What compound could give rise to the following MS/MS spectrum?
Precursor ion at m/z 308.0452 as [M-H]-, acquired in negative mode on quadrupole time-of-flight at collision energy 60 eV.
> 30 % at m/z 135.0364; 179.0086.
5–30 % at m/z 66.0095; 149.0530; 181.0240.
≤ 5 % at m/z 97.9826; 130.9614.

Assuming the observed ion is [M-H]-, M is 308.0452 + 1.0073 = 309.0525 Da.
Taking C12H12FN5S2 from the 69 candidates at 10 ppm (+2.1 ppm error, RDBE 9).
Here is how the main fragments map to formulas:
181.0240 C8H6FN2S-, loss of C4H5N3S
179.0086 C8H4FN2S-, loss of C4H7N3S
149.0530 C8H6FN2-, loss of C4H5N3S2
135.0364 C7H4FN2-, loss of C5H7N3S2
Observed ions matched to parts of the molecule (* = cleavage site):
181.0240 *SCc1nc2cc(F)ccc2n1*
179.0086 *SCc1nc2cc(F)ccc2n1*
135.0364 *c1nc2cc(F)ccc2n1*
Hit: 5-{[(1-ethyl-5-fluoro-1H-1,3-benzodiazol-2-yl)methyl]sulfanyl}-1,3,4-thiadiazol-2-amine, C12H12FN5S2, C(C)n1c(CSc2nnc(N)s2)nc2cc(F)ccc21
Alternative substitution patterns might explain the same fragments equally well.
